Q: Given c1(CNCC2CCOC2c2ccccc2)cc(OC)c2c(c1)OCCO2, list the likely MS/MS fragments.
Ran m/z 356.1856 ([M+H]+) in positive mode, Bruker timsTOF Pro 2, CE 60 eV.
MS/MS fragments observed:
Abundant [over 30%]: 77.0388, 120.0210, 153.0552, 179.0712
Less abundant [5 to 30%]: 79.0544, 91.0546, 92.0259, 108.0570, 110.0364, 119.0492, 123.0809, 135.0447, 136.0520, 138.0315, 151.0759, 161.0601
